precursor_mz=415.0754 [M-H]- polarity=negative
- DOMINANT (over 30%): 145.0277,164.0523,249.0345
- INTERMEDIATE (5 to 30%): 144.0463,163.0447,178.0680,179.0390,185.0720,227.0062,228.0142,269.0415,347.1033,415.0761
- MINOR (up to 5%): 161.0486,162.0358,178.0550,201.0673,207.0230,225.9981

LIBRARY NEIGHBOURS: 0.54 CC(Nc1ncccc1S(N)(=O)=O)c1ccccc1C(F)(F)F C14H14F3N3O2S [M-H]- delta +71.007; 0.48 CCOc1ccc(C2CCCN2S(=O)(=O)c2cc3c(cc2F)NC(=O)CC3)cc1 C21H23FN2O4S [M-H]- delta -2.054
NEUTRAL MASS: 416.0818
CANDIDATE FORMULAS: C10H23F2N2O9PS (-0.8 ppm), C18H16F4N2O3S (+2.2 ppm), C15H14F6N2O5 (+4.8 ppm), C21H15F3N2O2S (+4.9 ppm), C20H15ClF2N4O2 (-6.0 ppm); 271 CHNOPSFCl formulas within 10 ppm
FORMULA: C18H16F4N2O3S
FRAGMENTS: 249.0345 C11H9N2O3S-, 228.0142 C9H7FNO3S-, 207.0230 C9H7N2O2S-
GROUPS: lactam; sulfonamide; benzene ring; trifluoromethyl; aryl fluoride
SMILES: C1(=O)CCc2cc(S(=O)(=O)NC(C)c3ccccc3C(F)(F)F)c(F)cc2N1
INSTRUMENT: Bruker timsTOF Pro 2
COLLISION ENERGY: 40 eV
CCS: 182.3
